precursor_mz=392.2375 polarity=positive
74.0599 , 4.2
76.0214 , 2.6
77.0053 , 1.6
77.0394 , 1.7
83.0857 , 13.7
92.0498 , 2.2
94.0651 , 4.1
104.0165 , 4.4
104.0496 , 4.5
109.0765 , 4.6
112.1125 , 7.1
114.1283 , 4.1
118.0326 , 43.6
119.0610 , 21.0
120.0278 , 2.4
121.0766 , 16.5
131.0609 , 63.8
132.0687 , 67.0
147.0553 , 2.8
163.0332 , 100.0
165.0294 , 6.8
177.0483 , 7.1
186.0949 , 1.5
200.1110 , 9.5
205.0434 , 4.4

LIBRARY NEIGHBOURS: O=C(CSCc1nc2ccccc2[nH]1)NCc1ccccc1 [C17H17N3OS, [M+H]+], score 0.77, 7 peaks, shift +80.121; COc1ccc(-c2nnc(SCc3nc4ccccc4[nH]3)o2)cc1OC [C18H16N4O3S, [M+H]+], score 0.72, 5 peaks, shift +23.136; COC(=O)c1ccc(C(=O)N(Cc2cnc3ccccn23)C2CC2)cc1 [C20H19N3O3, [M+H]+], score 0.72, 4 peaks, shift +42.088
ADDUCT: [M+H]+
NEUTRAL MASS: 391.2293
FORMULA: C21H33N3O2S
FRAGMENTS: 163.0332 C8H7N2S+, 132.0687 C8H8N2+, 131.0609 C8H7N2+
SMILES: CN(C(=O)CSCC(=O)Nc1ccccc1NC(C)(C)C)C1CCCCC1
INSTRUMENT: Bruker timsTOF Pro 2
COLLISION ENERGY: 60 eV
CCS: 199.8
